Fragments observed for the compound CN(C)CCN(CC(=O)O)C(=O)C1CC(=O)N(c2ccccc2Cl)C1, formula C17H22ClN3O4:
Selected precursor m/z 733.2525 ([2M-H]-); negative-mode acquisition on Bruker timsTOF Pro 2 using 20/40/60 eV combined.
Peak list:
366.1220|100 (C17H21ClN3O4-), 322.1322|21 (C16H21ClN3O2-), 145.0985|5 (C6H13N2O2-), 195.1148|3 (C10H15N2O2-), 220.0175|2 (C11H7ClNO2-)
